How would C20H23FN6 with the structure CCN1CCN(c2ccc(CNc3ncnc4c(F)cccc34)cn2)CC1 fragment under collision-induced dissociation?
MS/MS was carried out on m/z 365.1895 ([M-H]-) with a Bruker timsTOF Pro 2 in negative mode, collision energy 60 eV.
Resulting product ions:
up to 5%:
280.1005 [C15H11FN5-], 149.0501 [C8H6FN2-], 148.0431 [C8H5FN2-], 113.0167
5 to 30%:
141.0335, 120.0254
over 30%:
160.0310 [C8H3FN3-]
